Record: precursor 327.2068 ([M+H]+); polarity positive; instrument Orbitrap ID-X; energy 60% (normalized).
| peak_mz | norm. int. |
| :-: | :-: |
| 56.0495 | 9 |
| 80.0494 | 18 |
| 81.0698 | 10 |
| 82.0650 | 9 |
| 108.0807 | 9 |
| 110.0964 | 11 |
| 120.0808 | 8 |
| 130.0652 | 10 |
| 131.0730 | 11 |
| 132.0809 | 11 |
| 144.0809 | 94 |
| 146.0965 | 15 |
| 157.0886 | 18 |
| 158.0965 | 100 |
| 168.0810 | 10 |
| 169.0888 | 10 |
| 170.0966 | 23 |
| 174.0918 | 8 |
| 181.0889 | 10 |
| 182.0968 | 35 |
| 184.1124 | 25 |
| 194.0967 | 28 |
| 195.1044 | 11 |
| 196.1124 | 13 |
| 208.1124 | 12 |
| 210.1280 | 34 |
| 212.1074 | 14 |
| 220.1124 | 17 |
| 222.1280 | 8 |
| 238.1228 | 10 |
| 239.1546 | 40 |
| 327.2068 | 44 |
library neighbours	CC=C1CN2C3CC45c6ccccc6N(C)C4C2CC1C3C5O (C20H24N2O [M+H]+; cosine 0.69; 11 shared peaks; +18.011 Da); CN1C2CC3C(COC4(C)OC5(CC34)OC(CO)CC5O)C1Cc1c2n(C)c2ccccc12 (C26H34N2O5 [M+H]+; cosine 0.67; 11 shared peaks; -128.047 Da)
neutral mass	326.1994
candidate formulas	C20H26N2O2 (+0.3 ppm), C17H30ClF3 (+2.2 ppm), C15H27ClN6 (+2.9 ppm), C17H27FN2O3 (-3.2 ppm); 13 CHNOPSFCl formulas within 5 ppm
formula	C20H26N2O2
np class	Alkaloids / Tryptophan alkaloids / Corynanthe type
smiles	CCC1C2CC3C4N(C)c5ccccc5C45CC(C2C5O)N3C1O
name	Aritmina
main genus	Rauvolfia
